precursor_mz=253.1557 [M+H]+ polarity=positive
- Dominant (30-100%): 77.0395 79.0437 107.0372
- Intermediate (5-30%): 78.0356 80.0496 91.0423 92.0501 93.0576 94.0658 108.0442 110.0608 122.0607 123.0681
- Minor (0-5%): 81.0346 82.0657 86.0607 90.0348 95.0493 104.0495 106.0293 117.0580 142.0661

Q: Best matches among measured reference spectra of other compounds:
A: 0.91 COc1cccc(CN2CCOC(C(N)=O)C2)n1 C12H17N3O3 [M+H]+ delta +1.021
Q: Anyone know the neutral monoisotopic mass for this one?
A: 252.1474
Q: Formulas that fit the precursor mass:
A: C10H21FN2O4 (-0.4 ppm), C13H20N2O3 (+4.1 ppm), C11H17FN6 (-5.7 ppm), C8H21ClN6O (+7.5 ppm), C7H21N6O2P (+8.2 ppm); 10 CHNOPSFCl formulas within 10 ppm
Q: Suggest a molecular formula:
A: C13H20N2O3
Q: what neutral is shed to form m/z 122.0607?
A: C6H13NO2
Q: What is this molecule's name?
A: [(2S,4S)-4-methoxy-1-[(6-methoxypyridin-2-yl)methyl]pyrrolidin-2-yl]methanol
Q: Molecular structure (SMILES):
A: COc1cccc(CN2CC(OC)CC2CO)n1
Q: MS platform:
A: Bruker timsTOF Pro 2
Q: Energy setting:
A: 60 eV
Q: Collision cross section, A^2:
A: 153.1
